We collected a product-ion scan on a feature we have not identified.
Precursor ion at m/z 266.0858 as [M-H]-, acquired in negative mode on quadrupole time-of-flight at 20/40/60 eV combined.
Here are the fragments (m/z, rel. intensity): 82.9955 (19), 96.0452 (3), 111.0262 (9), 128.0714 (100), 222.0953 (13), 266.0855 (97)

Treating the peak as [M-H]- leaves a neutral of 266.0858 + 1.0073 = 267.0931 Da.
Of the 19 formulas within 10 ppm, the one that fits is C13H17NO3S (+0.6 ppm, RDBE 6).
Product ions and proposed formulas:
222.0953 C12H16NOS-, loss of carbon dioxide (CO2)
128.0714 C6H10NO2-, loss of C7H6OS
111.0262 C6H7S-, loss of C7H9NO3
96.0452 C5H6NO-, loss of C8H10O2S
82.9955 C4H3S-, loss of C9H13NO3
Likely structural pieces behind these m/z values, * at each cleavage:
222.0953 *C1CCN(C(=O)CCc2cccs2)CC1
128.0714 *N1CCC(C(=O)O)CC1
111.0262 *CCc1cccs1
82.9955 *c1cccs1
The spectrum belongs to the C13H17NO3S compound O=C(O)C1CCN(C(=O)CCc2cccs2)CC1.
